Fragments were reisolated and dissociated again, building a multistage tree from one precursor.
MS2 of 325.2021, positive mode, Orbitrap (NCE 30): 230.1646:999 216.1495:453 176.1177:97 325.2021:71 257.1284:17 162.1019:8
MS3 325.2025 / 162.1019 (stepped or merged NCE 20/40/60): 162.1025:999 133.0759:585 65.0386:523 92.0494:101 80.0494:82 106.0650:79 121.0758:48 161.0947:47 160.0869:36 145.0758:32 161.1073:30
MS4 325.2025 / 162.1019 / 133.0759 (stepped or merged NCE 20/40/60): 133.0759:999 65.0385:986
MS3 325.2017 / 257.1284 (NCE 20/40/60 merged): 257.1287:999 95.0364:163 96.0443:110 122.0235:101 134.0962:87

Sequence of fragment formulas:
C19H25N4O+, minus C10H13NO gives C9H12N3+, minus CH3N gives C8H9N2+
Question: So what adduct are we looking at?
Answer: [M+H]+
Question: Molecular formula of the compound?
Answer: C19H24N4O
Question: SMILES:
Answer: Cc1nc2c(c(N3CCCC(COc4ccncc4)C3)n1)CCC2
